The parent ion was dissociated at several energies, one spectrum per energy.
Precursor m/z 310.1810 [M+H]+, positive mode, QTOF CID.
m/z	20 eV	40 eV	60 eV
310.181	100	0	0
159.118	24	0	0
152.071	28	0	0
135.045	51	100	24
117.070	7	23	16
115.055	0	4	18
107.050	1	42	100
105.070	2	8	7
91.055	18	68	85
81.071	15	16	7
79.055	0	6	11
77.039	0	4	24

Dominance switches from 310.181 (C20H24NO2+) to 107.050 (C7H7O+) across the collision energy range.
Formula: C20H23NO2
Smiles: CC1(c2ccccc2)CCC(NCc2ccc(C(=O)O)cc2)C1
